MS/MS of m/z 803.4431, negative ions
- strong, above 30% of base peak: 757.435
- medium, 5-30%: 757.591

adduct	[M+HCOO]-
formula	C39H66O14
class	Lipids and lipid-like molecules > Steroids and steroid derivatives
smiles	CC(C)CCC1(O)OC2C(O)C3C4CCC5CC(OC6OC(CO)C(O)C(O)C6OC6OC(CO)C(O)C(O)C6O)CCC5(C)C4CCC3(C)C2C1C
name	Anemarrhenasaponin I
reported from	Anemarrhena asphodeloides
instrument	Orbitrap ID-X
collision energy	NCE 20%
